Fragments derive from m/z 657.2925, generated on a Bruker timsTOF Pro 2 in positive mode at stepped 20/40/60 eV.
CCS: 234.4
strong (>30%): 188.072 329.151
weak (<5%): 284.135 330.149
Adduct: [2M+H]+
Neutral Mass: 328.1423
Formula: C18H20N2O4
Fragments: 329.151 C18H21N2O4+, 188.072 C11H10NO2+
Smiles: C1(C(=O)O)CC2CCC1N2C(=O)c1ccc2c(c1)CCC(=O)N2C
